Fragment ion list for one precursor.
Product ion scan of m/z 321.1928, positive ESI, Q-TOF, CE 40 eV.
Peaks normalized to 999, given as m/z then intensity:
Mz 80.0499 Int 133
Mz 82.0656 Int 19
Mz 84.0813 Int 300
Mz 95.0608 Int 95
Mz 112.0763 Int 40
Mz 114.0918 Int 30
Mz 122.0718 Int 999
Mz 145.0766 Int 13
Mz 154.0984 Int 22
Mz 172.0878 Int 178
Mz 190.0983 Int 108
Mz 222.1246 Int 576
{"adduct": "[M+H]+", "neutral_mass": "320.1848", "precursor_ion": "C16H25N4O3+", "fragments": "222.1246 C11H16N3O2+; 190.0983 C10H12N3O+; 172.0878 C10H10N3+; 122.0718 C6H8N3+; 112.0763 C6H10NO+; 95.0608 C5H7N2+; 84.0813 C5H10N+; 80.0499 C5H6N+", "formula": "C16H24N4O3", "rdbe": "7", "groups": "amide; methoxy; tertiary amine; pyrrolidine", "smiles": "COC1CC(C(=O)N2CCCC2)N(Cc2noc(C3CC3)n2)C1"}
